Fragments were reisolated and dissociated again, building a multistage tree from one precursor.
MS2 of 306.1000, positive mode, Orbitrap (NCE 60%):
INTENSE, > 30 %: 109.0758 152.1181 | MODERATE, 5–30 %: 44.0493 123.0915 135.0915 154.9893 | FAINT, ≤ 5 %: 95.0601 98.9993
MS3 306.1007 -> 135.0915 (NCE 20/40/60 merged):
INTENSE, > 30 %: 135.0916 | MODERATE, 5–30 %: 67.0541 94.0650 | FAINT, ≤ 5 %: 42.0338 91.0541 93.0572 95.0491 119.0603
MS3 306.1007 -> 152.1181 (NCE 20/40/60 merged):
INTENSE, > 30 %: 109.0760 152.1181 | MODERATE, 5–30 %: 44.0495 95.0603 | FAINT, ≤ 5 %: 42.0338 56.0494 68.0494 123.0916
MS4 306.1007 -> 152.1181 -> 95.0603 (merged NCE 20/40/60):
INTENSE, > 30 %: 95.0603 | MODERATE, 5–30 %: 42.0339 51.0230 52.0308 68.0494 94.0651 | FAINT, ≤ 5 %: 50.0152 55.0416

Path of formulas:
C15H17ClN3O2+ -(C7H6ClNO2)-> C8H11N2+
C15H17ClN3O2+ -(C7H3ClO2)-> C8H14N3+ -(C3H7N)-> C5H7N2+
adduct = [M+H]+
formula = C15H16ClN3O2
smiles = Cn1ncc2c1CCCN(C(=O)c1ccc(Cl)cc1O)C2
